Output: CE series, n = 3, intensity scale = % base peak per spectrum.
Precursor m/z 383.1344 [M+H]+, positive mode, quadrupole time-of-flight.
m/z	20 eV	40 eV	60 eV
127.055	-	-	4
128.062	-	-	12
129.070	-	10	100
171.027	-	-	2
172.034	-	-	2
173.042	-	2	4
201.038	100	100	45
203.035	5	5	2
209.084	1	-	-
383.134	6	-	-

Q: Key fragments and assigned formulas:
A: 201.038 C12H9OS+; 128.062 C5H7FN3+
Q: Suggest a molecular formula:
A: C20H19FN4OS
Q: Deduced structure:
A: Cc1cc(C(=O)N2CCN(c3ncc(F)cn3)CC2)sc1-c1ccccc1
